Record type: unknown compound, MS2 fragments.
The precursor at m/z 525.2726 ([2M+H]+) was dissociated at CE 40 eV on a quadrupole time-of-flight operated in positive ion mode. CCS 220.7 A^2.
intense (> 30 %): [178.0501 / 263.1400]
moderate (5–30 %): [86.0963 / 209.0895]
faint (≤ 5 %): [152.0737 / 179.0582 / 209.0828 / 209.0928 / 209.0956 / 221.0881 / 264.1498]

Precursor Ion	C28H37N4O6+
Formula	C14H18N2O3
Smiles	CC(=O)Nc1ccc(O)c(C(=O)N(C)CC2CC2)c1
